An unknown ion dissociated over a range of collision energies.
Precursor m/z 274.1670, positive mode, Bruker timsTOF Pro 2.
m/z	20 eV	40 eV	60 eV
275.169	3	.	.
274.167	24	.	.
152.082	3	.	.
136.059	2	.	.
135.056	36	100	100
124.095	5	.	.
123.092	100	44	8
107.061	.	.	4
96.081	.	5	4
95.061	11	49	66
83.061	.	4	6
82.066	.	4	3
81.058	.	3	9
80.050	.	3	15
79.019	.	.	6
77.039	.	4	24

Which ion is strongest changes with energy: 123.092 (C7H11N2+) at the low end, 135.056 (C7H7N2O+) at the high end.
1. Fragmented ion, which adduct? [M+H]+
2. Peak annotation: 135.056 C7H7N2O+, 123.092 C7H11N2+, 95.061 C5H7N2+, 80.050 C5H6N+
3. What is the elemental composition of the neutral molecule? C14H19N5O
4. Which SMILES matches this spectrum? CC(Cc1cnn(C)c1)NC(=O)c1cc2n(n1)CCC2
